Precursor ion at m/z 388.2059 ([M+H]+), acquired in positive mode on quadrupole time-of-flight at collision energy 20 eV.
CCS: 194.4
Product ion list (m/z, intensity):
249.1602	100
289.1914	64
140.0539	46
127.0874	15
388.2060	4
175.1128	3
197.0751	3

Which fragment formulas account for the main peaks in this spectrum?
289.1914 C17H25N2O2+; 249.1602 C14H21N2O2+; 175.1128 C12H15O+; 140.0539 C7H10NS+; 127.0874 C6H11N2O+
Formula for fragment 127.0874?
C6H11N2O+
Interpret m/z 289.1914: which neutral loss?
C4H5NS
Elemental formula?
C21H29N3O2S
Substructure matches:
amide; secondary amine; benzene ring; pyrrolidine; thiazole
Which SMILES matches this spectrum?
CCOc1ccc(C2CCCN2C(=O)CNC(C)(C)c2ncc(C)s2)cc1
